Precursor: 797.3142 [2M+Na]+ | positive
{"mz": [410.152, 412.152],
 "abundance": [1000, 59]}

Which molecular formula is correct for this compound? C20H25N3O3S. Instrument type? Bruker timsTOF Pro 2. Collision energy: 40 eV. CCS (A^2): 260.6.
